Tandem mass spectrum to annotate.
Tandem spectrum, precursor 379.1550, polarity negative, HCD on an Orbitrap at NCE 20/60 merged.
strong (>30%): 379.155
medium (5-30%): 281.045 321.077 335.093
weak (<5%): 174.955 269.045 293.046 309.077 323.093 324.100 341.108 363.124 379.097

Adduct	[M-H]-
Neutral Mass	380.1624
Fragments	363.124 C22H19O5-, 323.093 C19H15O5-
Formula	C23H24O5
Class	Organoheterocyclic compounds > Benzopyrans
Np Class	Shikimates and Phenylpropanoids; Xanthones; Plant xanthones
Smiles	CC(C)=CCc1c(O)c(CC=C(C)C)c2oc3c(O)cccc3c(=O)c2c1O
Name	8-Desoxygartanin
